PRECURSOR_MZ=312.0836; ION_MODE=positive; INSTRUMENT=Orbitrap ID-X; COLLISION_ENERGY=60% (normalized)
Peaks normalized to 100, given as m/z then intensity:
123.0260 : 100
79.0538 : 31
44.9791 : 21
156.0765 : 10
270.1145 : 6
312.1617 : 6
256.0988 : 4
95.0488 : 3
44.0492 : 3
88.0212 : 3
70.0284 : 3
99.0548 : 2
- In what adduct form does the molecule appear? [M+H]+
- What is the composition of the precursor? C13H18N3O2S2+
- Formula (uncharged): C13H17N3O2S2
- SMILES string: O=C1NCCN1C(=O)N1CCSC(c2cccs2)CC1
